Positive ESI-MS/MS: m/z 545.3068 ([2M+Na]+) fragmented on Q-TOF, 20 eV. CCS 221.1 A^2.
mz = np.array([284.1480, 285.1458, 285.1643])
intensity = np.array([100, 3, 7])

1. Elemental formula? C13H19N5O
2. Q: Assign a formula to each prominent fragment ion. 284.1480 C13H19N5NaO+
